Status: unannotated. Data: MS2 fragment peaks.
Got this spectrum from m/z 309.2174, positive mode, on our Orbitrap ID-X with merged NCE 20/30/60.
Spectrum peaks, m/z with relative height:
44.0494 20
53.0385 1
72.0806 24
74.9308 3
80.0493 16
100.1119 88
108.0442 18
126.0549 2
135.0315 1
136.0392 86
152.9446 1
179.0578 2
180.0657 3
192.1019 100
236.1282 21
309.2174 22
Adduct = [M+H]+
Neutral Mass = 308.2100
Precursor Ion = C17H29N2O3+
Fragments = 236.1282 C13H18NO3+, 192.1019 C11H14NO2+, 136.0392 C7H6NO2+, 108.0442 C6H6NO+, 100.1119 C6H14N+, 80.0493 C5H6N+, 72.0806 C4H10N+, 44.0494 C2H6N+
Neutral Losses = C4H11N (diethylamine) to 236.1282
Formula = C17H28N2O3
Rdbe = 5
Class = Benzoic acids and derivatives
Groups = ester, tertiary amine, aniline nitrogen, benzene ring
Name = Oxybuprocaine
Smiles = c1c(C(=O)OCCN(CC)CC)ccc(N)c1OCCCC
